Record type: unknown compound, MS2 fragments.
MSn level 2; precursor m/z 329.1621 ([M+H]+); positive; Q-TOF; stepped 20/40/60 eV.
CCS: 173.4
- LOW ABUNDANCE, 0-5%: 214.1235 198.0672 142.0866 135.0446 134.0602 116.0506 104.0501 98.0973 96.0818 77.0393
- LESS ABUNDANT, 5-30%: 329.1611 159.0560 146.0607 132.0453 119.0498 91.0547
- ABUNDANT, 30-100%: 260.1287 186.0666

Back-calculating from [M+H]+, 329.1621 - 1.0073 yields a neutral mass of 328.1548 Da.
Neutral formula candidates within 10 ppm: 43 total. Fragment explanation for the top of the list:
C10H20N10OS +1.8 ppm, 70%
C17H20N4O3 +3.9 ppm, 100%
C11H21N8O2P +7.1 ppm, 100%
Rather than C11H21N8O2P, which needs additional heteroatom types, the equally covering C17H20N4O3 is selected (+3.9 ppm, RDBE 10).
Product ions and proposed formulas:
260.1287 C15H18NO3+, loss of C2H3N3
186.0666 C10H8N3O+, loss of C7H13NO2
146.0607 C9H8NO+, loss of C8H13N3O2
132.0453 C8H6NO+, loss of C9H15N3O2
119.0498 C8H7O+, loss of C9H14N4O2
91.0547 C7H7+, loss of C10H14N4O3; benzyl/tropylium
Interpreted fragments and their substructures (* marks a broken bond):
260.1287 *Cc1ccccc1C(=O)N1CCCC(C)(C(=O)O)C1
186.0666 *C(=O)c1ccccc1Cn1cncn1
119.0498 *Cc1ccccc1C(*)=O
91.0547 *Cc1ccccc1*
We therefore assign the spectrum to c1ncn(Cc2ccccc2C(=O)N2CCCC(C)(C(=O)O)C2)n1, a compound of formula C17H20N4O3.
